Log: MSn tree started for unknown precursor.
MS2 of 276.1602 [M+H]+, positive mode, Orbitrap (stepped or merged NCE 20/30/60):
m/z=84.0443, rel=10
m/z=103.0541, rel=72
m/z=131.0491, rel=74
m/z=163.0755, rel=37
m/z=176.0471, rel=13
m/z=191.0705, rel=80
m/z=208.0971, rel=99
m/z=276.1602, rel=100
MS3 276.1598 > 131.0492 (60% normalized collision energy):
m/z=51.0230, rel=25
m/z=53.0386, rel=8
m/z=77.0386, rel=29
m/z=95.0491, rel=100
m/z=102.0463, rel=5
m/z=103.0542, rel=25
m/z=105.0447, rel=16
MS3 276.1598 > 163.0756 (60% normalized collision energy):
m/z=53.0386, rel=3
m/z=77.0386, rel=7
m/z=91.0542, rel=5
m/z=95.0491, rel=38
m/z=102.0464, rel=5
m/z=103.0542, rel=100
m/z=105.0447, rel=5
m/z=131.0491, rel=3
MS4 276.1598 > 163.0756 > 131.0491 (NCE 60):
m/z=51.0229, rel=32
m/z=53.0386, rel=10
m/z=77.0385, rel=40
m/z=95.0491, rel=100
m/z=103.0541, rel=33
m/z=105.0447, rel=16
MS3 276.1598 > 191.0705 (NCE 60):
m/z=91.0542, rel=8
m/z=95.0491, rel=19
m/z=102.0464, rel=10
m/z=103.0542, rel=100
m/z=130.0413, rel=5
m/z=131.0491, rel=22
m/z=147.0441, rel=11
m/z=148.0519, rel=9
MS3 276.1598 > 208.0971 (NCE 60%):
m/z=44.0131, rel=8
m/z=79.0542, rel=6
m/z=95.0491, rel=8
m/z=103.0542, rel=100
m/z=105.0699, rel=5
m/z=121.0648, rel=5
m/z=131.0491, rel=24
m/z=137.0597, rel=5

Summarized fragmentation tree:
C16H22NO3+ -(C7H15NO2)-> C9H7O+
C16H22NO3+ -(C6H11NO)-> C10H11O2+ -(CH4O)-> C9H7O+
C16H22NO3+ -(C5H11N)-> C11H11O3+
C16H22NO3+ -(C5H8)-> C11H14NO3+
Formula: C16H21NO3
Smiles: C1(Oc2cc(C3CNC(=O)C3)ccc2OC)CCCC1
Name: Rolipram
